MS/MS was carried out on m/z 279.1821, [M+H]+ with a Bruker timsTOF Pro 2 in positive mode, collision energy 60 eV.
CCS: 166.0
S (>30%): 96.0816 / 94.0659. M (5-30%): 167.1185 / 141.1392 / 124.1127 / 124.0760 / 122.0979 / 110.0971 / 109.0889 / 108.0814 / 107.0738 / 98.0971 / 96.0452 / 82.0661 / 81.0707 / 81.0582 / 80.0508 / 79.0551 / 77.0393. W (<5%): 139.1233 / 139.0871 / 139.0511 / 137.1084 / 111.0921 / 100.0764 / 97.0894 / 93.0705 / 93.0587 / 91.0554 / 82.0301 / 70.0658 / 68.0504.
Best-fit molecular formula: C14H22N4O2. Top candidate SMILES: Cc1cc(CNC(=O)N2CCC3CCN(C)CC32)on1.
